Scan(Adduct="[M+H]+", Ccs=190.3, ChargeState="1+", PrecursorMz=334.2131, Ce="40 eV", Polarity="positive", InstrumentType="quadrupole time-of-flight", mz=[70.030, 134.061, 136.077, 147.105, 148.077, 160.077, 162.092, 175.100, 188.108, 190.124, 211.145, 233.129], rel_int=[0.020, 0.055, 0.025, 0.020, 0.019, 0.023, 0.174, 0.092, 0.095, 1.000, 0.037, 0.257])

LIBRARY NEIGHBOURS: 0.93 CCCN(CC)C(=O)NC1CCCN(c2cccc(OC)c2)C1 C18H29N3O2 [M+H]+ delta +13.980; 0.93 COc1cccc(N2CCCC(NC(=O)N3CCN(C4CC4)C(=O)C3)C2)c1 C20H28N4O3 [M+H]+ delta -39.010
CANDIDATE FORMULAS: C18H27N3O3 (+1.7 ppm), C16H29F2N3S (+2.4 ppm), C13H28ClN7O (+4.3 ppm), C18H30ClF2N (+7.0 ppm), C14H23N9O (+9.8 ppm); 18 CHNOPSFCl formulas within 10 ppm
FORMULA: C18H27N3O3
SMILES: COc1cccc(N2CCCC(NC(=O)N3CCOCC3C)C2)c1
NAME: (3R)-N-[1-(3-methoxyphenyl)piperidin-3-yl]-3-methylmorpholine-4-carboxamide
